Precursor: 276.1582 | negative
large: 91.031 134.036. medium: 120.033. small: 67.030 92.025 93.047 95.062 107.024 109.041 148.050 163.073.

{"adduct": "[M-H]-", "candidate_formulas": "C12H19N7O (+1.3 ppm), C10H24N5O2P (-4.6 ppm), C14H25F2NS (-7.6 ppm), C16H23NO3 (-8.4 ppm); 12 CHNOPSFCl formulas within 10 ppm", "formula": "C12H19N7O", "rdbe": "7", "groups": "amide", "smiles": "CCN(CC(=O)NC(C)(C)C)c1ccc2nnnn2n1", "instrument": "Bruker timsTOF Pro 2", "collision_energy": "40 eV", "ccs": "165.8"}
